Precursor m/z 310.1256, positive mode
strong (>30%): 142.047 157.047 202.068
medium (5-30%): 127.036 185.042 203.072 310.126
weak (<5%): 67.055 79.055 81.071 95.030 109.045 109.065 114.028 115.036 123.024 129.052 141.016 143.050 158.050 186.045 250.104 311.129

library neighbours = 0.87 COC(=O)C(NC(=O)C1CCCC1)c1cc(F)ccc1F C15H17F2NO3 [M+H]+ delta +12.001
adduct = [M+H]+
formula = C16H17F2NO3
fragments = 202.068 C9H10F2NO2+; 157.047 C8H7F2O+; 142.047 C7H6F2N+
smiles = COC(=O)C(NC(=O)CC1C=CCC1)c1cc(F)ccc1F
instrument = Bruker timsTOF Pro 2
collision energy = 20/40/60 eV combined
ccs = 167.4
